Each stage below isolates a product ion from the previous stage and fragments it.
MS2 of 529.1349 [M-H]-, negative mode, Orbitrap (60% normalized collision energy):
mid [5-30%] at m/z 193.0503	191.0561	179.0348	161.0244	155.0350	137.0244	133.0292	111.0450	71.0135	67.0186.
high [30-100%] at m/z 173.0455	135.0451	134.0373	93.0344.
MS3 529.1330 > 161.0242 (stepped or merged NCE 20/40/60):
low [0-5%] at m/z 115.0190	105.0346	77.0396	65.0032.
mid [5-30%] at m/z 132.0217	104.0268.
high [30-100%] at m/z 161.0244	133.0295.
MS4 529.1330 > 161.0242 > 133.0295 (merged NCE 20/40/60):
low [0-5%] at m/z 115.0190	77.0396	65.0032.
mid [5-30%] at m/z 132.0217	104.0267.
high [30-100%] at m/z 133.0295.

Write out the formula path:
C26H25O12- -(C17H20O9)-> C9H5O3- -(CO)-> C8H5O2-
1. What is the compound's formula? C26H26O12
2. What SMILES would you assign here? COc1ccc(C=CC(=O)OC2C(O)CC(O)(C(=O)O)CC2OC(=O)C=Cc2ccc(O)c(O)c2)cc1O
